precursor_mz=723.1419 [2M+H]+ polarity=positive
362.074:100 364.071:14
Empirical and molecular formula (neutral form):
C15H15N5O2S2
Give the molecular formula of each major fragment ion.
362.074 C15H16N5O2S2+
Instrument:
Bruker timsTOF Pro 2
Which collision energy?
20 eV
Collision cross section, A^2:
248.3
